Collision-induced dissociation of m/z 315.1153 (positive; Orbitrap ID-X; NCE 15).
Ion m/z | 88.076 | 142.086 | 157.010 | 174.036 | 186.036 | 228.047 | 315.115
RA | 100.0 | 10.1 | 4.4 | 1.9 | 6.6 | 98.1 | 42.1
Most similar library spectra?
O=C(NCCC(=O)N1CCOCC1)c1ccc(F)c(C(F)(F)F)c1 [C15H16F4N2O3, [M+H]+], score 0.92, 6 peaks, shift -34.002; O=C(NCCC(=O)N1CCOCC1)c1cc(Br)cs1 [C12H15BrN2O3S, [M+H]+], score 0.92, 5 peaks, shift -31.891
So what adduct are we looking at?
[M+H]+
MONOISOTOPIC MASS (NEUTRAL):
314.1078
Molecular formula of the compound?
C14H16F2N2O4
Translate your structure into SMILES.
O=C(NCCC(=O)N1CCOCC1)c1c(F)ccc(O)c1F
